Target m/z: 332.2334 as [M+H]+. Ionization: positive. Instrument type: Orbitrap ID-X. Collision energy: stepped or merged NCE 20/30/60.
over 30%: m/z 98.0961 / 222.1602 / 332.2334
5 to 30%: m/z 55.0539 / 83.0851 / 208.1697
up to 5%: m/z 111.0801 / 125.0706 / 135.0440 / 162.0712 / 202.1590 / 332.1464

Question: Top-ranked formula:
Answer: C19H29N3O2
Question: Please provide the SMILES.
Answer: Cc1ncn(CC2CCN(C(=O)CC3CCCC3)CC2)c(=O)c1C
